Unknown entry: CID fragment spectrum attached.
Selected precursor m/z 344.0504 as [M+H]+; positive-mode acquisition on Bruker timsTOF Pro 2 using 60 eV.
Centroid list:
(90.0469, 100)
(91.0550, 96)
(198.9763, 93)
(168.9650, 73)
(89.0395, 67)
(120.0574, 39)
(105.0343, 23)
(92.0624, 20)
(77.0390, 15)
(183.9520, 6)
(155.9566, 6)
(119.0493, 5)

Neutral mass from [M+H]+: 344.0504 - 1.0073 = 343.0431 Da.
Elemental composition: C14H18BrNO4, +3.5 ppm, RDBE 6.
Here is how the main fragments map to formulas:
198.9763 C8H8BrO+, loss of C6H11NO3
168.9650 C7H6Br+, loss of C7H13NO4
91.0550 C7H7+, loss of C7H12BrNO4; benzyl/tropylium
90.0469 C7H6+, loss of C7H13BrNO4
89.0395 C7H5+, loss of C7H14BrNO4
Substructure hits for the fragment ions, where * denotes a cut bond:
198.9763 *Cc1cc(Br)cc(OC)c1
168.9650 *Cc1cc(*)cc(Br)c1
Record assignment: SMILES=COc1cc(Br)cc(CNC(=O)C2(OC)CCOC2)c1; formula=C14H18BrNO4
Can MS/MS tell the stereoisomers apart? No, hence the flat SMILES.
